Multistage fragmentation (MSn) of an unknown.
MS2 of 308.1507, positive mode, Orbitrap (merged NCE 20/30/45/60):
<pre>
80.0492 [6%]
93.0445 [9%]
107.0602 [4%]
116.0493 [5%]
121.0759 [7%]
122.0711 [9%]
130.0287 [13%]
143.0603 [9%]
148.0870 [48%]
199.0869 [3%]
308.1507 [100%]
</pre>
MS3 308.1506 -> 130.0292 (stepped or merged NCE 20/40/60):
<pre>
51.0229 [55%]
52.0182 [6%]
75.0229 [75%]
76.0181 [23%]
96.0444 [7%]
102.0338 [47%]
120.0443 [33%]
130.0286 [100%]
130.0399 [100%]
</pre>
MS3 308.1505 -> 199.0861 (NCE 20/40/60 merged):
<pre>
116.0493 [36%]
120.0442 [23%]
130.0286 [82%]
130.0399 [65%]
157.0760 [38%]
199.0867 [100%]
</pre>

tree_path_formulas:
C17H18N5O+ -(C9H14N4)-> C8H4NO+
C17H18N5O+ -(C5H7N3)-> C12H11N2O+
{"adduct": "[M+H]+", "formula": "C17H17N5O", "smiles": "Cc1ccc(N2CC(N(C)C(=O)c3ccc(C#N)cc3)C2)nn1", "name": "4-cyano-N-methyl-N-[1-(6-methylpyridazin-3-yl)azetidin-3-yl]benzamide"}
